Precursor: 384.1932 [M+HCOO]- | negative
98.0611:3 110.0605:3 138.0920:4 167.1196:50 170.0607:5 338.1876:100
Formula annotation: C20H25N3O2
Which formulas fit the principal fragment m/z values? 338.1876 C20H24N3O2-; 170.0607 C11H8NO-; 167.1196 C9H15N2O-; 138.0920 C8H12NO-
Which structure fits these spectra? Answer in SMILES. Cc1cn(CC(=O)N2CCCC(C(=O)NC3CC3)C2)c2ccccc12
MS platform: Bruker timsTOF Pro 2
Which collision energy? stepped 20/40/60 eV
Collision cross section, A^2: 193.9
